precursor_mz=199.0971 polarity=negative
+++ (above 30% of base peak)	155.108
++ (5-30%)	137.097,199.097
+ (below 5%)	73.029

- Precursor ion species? [M-H]-
- Formulas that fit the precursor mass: C10H16O4 (-2.4 ppm), C11H17FS (+4.4 ppm)
- Composition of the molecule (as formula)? C10H16O4
- Deduce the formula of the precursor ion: C10H15O4-
- What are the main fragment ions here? 155.108 C9H15O2-, 137.097 C9H13O-, 73.029 C3H5O2-
- Loss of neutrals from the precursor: CO2 (carbon dioxide) to 155.108
- So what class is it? Lipids and lipid-like molecules > Fatty Acyls > Fatty acids and conjugates
- Structure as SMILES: CC(CC=CCC(C)C(=O)O)C(=O)O
- Instrument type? Orbitrap ID-X
- Collision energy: merged NCE 20/30/60
